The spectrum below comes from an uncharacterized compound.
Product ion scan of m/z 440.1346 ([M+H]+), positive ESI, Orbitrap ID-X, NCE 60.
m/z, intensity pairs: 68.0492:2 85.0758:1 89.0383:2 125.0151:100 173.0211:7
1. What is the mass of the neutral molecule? 439.1274
2. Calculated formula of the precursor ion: C21H22ClF3N3O2+
3. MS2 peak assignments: 173.0211 C8H4F3O+, 125.0151 C7H6Cl+
4. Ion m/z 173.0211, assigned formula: C8H4F3O+
5. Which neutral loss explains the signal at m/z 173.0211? C13H18ClN3O
6. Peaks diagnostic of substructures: 125.0151 = chlorobenzyl
7. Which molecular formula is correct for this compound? C21H21ClF3N3O2
8. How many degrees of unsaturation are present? 11
9. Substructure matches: amide, tertiary amine, benzene ring, pyrrolidine, trifluoromethyl, aryl chloride
10. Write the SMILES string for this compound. O=C(CNC(=O)c1cccc(C(F)(F)F)c1)NC1CCN(Cc2ccc(Cl)cc2)C1
11. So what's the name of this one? CCR2 antagonist 4
